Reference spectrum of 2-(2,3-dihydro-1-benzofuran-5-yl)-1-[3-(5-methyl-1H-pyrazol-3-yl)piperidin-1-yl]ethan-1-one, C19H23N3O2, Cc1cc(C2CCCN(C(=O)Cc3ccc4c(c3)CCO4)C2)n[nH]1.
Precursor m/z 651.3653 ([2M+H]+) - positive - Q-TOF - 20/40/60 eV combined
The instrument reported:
- 5-30%: 166.1333 [C9H16N3+]
- >30%: 135.0815 [C9H11O+], 326.1847 [C19H24N3O2+]
